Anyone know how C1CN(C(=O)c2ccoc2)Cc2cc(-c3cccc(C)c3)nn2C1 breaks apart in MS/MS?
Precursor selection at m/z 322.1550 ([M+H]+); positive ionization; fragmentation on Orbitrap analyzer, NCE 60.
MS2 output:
[95.012,100] [128.062,4] [143.085,5] [171.092,21]
